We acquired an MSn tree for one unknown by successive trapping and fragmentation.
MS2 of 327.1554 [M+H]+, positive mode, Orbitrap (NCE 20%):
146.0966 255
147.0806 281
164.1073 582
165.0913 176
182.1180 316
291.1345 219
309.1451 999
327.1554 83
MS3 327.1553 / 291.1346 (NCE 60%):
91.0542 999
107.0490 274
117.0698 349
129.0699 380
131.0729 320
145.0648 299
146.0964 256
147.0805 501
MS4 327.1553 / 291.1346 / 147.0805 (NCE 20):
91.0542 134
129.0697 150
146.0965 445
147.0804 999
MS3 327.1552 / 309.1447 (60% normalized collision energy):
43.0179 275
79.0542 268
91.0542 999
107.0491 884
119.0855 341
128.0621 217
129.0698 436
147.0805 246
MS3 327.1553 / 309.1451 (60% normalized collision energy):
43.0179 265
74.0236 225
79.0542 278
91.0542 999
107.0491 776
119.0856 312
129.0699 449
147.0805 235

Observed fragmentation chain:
C15H23N2O6+, minus H4O2 gives C15H19N2O4+, minus C5H8N2O3 gives C10H11O+
C15H23N2O6+, minus H2O gives C15H21N2O5+
C15H23N2O6+, minus H2O gives C15H21N2O5+
1. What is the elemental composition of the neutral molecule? C15H22N2O6
2. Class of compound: Organic acids and derivatives > Carboxylic acids and derivatives > Amino acids, peptides, and analogues
3. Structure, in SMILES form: CC(NC(=O)C(N)CC(O)C(=O)O)C(O)C12CC1CC=CC2=O
